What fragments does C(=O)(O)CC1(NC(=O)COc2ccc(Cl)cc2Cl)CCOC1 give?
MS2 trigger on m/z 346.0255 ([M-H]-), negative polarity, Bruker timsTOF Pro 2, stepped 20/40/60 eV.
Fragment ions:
Dominant (>30%): 159.9727	160.9572 [C6H3Cl2O-]	346.0254 [C14H14Cl2NO5-] | Intermediate (5-30%): 144.0669 [C6H10NO3-]	217.9782 [C8H6Cl2NO2-] | Minor (<5%): 123.9956	124.9798 [C6H2ClO-]
CCS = 177.4
